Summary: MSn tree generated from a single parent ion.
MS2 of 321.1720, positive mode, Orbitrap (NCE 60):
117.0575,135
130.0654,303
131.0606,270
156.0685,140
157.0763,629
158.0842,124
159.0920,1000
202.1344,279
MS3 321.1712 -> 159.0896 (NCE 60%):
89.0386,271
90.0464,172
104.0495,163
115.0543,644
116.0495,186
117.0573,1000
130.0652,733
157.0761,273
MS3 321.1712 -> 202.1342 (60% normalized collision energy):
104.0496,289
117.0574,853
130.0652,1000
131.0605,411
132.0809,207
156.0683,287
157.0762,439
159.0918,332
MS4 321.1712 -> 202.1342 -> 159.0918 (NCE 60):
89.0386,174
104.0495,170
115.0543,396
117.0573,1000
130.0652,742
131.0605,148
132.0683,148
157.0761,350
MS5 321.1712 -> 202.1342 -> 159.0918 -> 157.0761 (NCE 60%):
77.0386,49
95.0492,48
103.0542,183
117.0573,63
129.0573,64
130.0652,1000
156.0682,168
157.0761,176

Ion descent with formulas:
C19H21N4O+ -(C7H5NO)-> C12H16N3+ -(C2H5N)-> C10H11N2+ -(H2)-> C10H9N2+
The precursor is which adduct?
[M+H]+
What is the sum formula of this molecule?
C19H20N4O
Connectivity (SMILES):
O=C(Nc1ccccc1)N1CCN(c2cccc3[nH]ccc23)CC1
Annotated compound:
iGOT1-01
